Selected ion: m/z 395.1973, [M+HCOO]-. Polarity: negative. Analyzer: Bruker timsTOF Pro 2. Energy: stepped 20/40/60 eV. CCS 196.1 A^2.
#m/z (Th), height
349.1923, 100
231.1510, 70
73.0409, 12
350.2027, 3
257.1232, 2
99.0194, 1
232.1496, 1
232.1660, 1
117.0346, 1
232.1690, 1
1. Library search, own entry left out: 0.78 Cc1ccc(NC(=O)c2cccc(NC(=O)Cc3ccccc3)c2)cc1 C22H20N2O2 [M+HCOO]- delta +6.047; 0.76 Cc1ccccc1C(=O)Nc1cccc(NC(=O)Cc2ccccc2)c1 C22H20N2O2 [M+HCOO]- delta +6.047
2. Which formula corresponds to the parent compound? C22H26N2O2
3. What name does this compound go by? N-[({6-methyl-6,7,8,9-tetrahydro-5H-benzo[7]annulen-5-yl}carbamoyl)methyl]-2-phenylacetamide
4. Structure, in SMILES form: CC1CCCc2ccccc2C1NC(=O)CNC(=O)Cc1ccccc1
